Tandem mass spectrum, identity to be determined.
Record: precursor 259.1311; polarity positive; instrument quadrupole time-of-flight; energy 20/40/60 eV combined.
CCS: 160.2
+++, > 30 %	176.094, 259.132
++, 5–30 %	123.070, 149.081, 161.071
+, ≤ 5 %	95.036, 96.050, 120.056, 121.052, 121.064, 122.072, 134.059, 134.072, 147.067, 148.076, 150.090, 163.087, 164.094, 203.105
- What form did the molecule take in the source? [M+H]+
- Which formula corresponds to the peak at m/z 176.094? C8H10N5+
- Elemental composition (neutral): C12H14N6O
- Count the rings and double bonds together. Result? 9
- Report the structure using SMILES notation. CCc1cc(NCc2nocc2C)n2ncnc2n1
